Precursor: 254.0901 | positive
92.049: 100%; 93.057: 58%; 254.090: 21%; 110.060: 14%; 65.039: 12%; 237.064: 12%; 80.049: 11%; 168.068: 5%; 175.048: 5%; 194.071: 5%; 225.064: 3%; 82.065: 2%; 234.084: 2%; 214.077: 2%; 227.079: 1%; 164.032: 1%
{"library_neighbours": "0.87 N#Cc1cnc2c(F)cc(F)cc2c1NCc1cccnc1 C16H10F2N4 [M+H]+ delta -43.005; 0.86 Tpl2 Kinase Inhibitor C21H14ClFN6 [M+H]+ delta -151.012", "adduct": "[M+H]+", "candidate_formulas": "C7H16N3O5P (+0.3 ppm), C12H10F3N3 (+0.6 ppm), C7H8FN9O (-3.0 ppm), C9H11F4N3O (-4.0 ppm), C9H17ClFN3S (+4.9 ppm); 8 CHNOPSFCl formulas within 5 ppm", "formula": "C12H10F3N3", "smiles": "c1(NCc2cccnc2)cc(C(F)(F)F)ccn1", "name": "N-[(pyridin-3-yl)methyl]-4-(trifluoromethyl)pyridin-2-amine", "instrument": "Orbitrap ID-X", "collision_energy": "NCE 45%"}
